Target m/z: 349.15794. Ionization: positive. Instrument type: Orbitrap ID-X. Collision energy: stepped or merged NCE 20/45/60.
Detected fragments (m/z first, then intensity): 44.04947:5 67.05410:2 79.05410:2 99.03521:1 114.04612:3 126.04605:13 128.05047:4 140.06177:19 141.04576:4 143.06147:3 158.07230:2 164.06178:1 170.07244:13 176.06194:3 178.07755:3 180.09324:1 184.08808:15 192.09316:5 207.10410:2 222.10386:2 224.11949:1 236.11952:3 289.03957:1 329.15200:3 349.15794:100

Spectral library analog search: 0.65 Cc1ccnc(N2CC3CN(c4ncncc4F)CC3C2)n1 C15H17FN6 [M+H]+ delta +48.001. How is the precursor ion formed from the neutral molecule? [M+H]+. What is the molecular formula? C16H18F2N6O. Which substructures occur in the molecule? pyrrolidine; pyrimidine; aryl fluoride. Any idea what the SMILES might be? CCc1nc(N2CC3CN(c4ncc(F)cn4)CC3C2)[nH]c(=O)c1F.
